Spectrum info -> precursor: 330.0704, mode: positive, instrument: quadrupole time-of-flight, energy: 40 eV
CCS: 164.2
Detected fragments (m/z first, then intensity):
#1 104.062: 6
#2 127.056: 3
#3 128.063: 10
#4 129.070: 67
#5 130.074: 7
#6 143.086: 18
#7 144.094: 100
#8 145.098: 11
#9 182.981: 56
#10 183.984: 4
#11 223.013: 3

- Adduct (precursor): [M+H]+
- Neutral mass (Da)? 329.0627
- Fragmentation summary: 182.981 C8H8Br+, 144.094 C11H12+, 129.070 C10H9+
- Write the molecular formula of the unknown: C14H20BrNO3
- Propose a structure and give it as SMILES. COCC(=O)NCC(CO)Cc1cccc(Br)c1C
